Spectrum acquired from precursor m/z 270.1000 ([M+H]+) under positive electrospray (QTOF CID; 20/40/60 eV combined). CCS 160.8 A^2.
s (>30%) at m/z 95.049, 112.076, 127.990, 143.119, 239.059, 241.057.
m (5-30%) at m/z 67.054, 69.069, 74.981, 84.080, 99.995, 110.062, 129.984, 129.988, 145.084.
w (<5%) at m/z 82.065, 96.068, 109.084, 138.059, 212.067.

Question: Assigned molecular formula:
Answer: C12H16ClN3O2
Question: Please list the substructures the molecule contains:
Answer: amide; aryl chloride
Question: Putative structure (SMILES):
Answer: CNC(=O)C1CCCC1NC(=O)c1cc(Cl)c[nH]1
Question: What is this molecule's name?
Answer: 4-chloro-N-[2-(methylcarbamoyl)cyclopentyl]-1H-pyrrole-2-carboxamide
